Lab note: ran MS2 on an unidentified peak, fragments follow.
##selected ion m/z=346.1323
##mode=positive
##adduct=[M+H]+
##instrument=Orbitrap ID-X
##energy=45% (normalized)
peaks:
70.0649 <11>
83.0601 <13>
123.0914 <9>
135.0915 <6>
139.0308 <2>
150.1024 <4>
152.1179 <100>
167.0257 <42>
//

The [M+H]+ assignment implies a neutral mass of 346.1323 - 1.0073 = 345.1250 Da.
My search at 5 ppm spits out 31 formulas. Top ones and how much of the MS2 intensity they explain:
C11H20ClN9S -0.2 ppm, 100%
C18H20ClN3O2 +1.8 ppm, 100%
C13H21Cl2N7 +4.3 ppm, 100%
Fragment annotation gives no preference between C18H20ClN3O2 and C13H21Cl2N7; C18H20ClN3O2 is the formula (+1.8 ppm, RDBE 10).
Breaking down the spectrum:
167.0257 C9H8ClO+, loss of C9H13N3O
152.1179 C8H14N3+, loss of C10H7ClO2
150.1024 C8H12N3+, loss of C10H9ClO2
135.0915 C8H11N2+, loss of C10H10ClNO2
123.0914 C7H11N2+, loss of C11H10ClNO2
83.0601 C4H7N2+, loss of C14H14ClNO2
70.0649 C4H8N+, loss of C14H13ClN2O2
Proposed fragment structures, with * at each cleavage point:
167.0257 *Cc1cc(Cl)cc2c1OCC2
152.1179 *N1CCCC(c2ccn[nH]2)C1
150.1024 *N1CCCC(c2ccn[nH]2)C1
135.0915 *CCCC(C*)c1ccn[nH]1
Best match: O=C(Cc1cc(Cl)cc2c1OCC2)N1CCCC(c2ccn[nH]2)C1 [C18H20ClN3O2]
